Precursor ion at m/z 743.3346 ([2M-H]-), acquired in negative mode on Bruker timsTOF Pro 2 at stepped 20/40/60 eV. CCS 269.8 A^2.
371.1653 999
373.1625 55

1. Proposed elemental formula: C20H25ClN4O
